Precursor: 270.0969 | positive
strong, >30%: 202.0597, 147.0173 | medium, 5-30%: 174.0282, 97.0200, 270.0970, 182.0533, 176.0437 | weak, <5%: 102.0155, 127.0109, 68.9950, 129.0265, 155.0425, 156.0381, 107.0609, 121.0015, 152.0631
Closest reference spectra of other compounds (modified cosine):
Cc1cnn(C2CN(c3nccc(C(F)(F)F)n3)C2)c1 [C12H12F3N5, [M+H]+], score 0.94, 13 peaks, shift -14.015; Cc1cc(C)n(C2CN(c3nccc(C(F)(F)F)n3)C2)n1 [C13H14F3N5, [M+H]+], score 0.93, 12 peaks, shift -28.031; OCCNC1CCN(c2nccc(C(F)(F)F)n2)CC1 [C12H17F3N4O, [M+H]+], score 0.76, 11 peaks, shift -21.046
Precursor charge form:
[M+H]+
Q: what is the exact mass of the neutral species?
269.0888
From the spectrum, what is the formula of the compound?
C11H10F3N5
Predicted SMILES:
FC(F)(F)c1ccnc(N2CC(n3cccn3)C2)n1
Identity:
2-[3-(1H-pyrazol-1-yl)azetidin-1-yl]-4-(trifluoromethyl)pyrimidine
Instrument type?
Bruker timsTOF Pro 2
Which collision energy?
stepped 20/40/60 eV
CCS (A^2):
155.4
